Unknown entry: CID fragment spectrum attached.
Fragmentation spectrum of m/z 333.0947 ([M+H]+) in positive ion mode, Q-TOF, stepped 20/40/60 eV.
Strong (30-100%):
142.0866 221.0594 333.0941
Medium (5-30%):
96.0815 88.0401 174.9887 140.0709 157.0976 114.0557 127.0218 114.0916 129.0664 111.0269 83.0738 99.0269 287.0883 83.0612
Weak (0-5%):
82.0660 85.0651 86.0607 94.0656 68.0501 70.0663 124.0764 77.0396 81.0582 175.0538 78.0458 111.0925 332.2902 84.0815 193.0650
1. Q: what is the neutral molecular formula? C13H20N2O4S2
2. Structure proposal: Cc1cc(C)c(S(=O)(=O)NC2CCN(CC(=O)O)CC2)s1
3. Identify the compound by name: 2-[4-(3,5-dimethylthiophene-2-sulfonamido)piperidin-1-yl]acetic acid
